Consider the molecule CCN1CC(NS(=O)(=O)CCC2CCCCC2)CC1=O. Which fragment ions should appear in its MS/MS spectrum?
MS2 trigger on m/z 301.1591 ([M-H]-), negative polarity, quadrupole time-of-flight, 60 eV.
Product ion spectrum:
95.0242|999
78.9726|803
63.9604|699
142.9922|304
172.0308|150
